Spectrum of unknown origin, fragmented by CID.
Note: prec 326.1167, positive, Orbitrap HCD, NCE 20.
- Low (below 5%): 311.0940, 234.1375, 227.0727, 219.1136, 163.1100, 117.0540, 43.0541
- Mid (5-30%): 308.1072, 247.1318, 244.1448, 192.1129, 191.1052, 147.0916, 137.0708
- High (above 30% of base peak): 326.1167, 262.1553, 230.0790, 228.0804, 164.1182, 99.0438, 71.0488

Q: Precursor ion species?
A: [M+H]+
Q: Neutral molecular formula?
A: C14H19N3O4S
Q: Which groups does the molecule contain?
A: amide; aniline nitrogen; sulfonamide; benzene ring
Q: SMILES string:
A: Cc1cc2c(cc1NC(=O)C1CCOC1)N(C)S(=O)(=O)N2C
